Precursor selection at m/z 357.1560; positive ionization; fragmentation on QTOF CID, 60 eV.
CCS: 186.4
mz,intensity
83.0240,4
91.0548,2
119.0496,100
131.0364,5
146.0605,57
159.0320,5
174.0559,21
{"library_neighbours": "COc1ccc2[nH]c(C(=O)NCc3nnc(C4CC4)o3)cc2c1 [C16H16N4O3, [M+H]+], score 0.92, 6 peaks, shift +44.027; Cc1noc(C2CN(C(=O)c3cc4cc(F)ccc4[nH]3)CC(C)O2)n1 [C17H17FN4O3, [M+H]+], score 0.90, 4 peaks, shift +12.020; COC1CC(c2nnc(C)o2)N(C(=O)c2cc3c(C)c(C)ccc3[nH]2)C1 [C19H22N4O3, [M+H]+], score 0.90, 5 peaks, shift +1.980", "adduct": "[M+H]+", "formula": "C18H20N4O4", "smiles": "COc1ccc2[nH]c(C(=O)N3CC(C)OC(c4nc(C)no4)C3)cc2c1", "name": "5-methoxy-2-[(2R,6R)-2-methyl-6-(3-methyl-1,2,4-oxadiazol-5-yl)morpholine-4-carbonyl]-1H-indole"}
